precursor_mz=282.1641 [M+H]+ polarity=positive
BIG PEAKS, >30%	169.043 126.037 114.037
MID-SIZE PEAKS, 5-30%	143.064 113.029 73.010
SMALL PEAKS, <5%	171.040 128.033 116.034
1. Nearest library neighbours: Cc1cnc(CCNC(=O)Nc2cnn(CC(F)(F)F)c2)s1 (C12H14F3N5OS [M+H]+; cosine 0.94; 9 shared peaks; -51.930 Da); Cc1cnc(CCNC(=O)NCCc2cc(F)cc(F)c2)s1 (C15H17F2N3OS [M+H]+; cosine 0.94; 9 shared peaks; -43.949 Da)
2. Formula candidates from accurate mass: C14H23N3OS (+2.3 ppm), C12H28NO2PS (-3.6 ppm), C19H20FN (-4.1 ppm), C10H23N3O6 (-6.6 ppm); 15 CHNOPSFCl formulas within 10 ppm
3. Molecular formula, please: C14H23N3OS
4. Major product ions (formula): 169.043 C7H9N2OS+, 126.037 C6H8NS+, 114.037 C5H8NS+
5. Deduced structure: CCCC1(CNC(=O)NCCc2ncc(C)s2)CC1
6. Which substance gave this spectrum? 1-[2-(5-methyl-1,3-thiazol-2-yl)ethyl]-3-[(1-propylcyclopropyl)methyl]urea
7. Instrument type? Bruker timsTOF Pro 2
8. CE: 40 eV
9. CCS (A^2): 171.4
